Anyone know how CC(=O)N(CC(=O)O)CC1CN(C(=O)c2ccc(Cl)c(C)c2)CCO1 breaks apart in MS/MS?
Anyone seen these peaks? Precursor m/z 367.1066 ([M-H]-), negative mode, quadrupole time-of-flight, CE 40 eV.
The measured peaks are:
72.045 : 45 = C3H6NO-
125.016 : 94 = C7H6Cl-
169.006 : 93
181.030 : 6
182.038 : 16 = C9H9ClNO-
194.038 : 5 = C10H9ClNO-
197.093 : 4 = C9H13N2O3-
208.054 : 4 = C11H11ClNO-
210.033 : 22 = C10H9ClNO2-
212.048 : 100 = C10H11ClNO2-
226.028 : 7
325.096 : 96 = C15H18ClN2O4-
